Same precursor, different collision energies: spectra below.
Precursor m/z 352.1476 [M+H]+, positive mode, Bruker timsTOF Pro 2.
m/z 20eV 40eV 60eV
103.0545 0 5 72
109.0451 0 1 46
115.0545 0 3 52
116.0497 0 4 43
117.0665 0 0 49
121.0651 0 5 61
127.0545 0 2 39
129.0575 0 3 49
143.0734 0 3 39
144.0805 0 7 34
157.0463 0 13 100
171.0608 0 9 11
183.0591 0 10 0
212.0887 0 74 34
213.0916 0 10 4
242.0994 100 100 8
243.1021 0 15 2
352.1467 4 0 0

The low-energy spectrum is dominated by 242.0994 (C12H14F2NO2+), the high-energy spectrum by 157.0463 (C8H7F2O+).
{"fragments": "242.0994 C12H14F2NO2+, 212.0887 C11H12F2NO+, 157.0463 C8H7F2O+, 144.0805 C10H10N+, 143.0734 C10H9N+, 129.0575 C9H7N+, 127.0545 C10H7+, 121.0651 C8H9O+", "formula": "C17H19F2N3O3", "smiles": "FC(F)Oc1cccc(C2CN(Cc3nc(C4CC4)no3)CCO2)c1"}
